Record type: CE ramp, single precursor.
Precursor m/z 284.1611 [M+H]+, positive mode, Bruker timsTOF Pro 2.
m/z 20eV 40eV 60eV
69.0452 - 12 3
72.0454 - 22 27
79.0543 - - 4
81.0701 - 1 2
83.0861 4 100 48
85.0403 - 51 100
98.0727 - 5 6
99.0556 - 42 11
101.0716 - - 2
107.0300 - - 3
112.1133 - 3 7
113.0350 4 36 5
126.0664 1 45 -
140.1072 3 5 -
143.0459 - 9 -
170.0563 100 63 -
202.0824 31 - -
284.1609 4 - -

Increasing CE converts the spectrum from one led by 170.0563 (C6H8N3O3+) to one led by 85.0403 (C3H5N2O+).
Formula: C13H21N3O4
Smiles: COCc1nn(CC(=O)N(C)C2CCCCC2)c(=O)o1
Name: N-cyclohexyl-2-[5-(methoxymethyl)-2-oxo-2,3-dihydro-1,3,4-oxadiazol-3-yl]-N-methylacetamide
